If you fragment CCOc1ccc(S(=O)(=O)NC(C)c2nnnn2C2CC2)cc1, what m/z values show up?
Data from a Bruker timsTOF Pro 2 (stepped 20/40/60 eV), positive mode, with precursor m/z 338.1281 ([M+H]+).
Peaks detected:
65.039,3 <C5H5+>;77.039,18 <C6H5+>;91.054,13 <C7H7+>;109.029,16;111.067,4 <C4H7N4+>;121.065,33 <C8H9O+>;134.040,3;137.060,10;145.026,4;149.071,9;173.021,11;185.027,100 <C8H9O3S+>;187.024,6;189.047,4;228.070,16 <C10H14NO3S+>;240.028,21;283.069,18;295.086,4 <C12H15N4O3S+>;336.106,6;338.128,5 <C14H20N5O3S+>
Ion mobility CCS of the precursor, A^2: 179.7
